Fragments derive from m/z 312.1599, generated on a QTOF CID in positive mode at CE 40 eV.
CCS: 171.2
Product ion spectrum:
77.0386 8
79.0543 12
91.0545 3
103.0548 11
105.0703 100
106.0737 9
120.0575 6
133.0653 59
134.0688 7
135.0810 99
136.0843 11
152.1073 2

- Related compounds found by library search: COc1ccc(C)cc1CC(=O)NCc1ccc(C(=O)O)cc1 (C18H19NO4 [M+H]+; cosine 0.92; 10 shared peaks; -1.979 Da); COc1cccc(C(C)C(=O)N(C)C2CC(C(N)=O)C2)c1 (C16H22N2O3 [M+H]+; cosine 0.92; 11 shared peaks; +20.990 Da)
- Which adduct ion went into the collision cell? [M+H]+
- Candidate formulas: C12H21N7OS (-0.7 ppm), C19H21NO3 (+1.5 ppm), C17H20F3NO (+9.4 ppm); 28 CHNOPSFCl formulas within 10 ppm
- Chemical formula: C19H21NO3
- What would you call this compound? N-[2-(3-methoxyphenyl)ethyl]-3,4-dihydro-2H-1-benzopyran-3-carboxamide
- Write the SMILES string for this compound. COc1cccc(CCNC(=O)C2COc3ccccc3C2)c1
